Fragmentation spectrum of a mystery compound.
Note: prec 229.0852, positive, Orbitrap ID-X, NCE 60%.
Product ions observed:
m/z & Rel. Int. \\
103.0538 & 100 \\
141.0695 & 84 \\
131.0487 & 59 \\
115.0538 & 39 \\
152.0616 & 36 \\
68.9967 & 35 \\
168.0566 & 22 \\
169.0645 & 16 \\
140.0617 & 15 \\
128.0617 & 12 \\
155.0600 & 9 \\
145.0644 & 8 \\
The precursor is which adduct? [M+H]+
Top-ranked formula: C14H12O3
Any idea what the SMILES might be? COc1cc(C=Cc2ccccc2)oc(=O)c1
Proposed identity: Desmethoxyyangonin
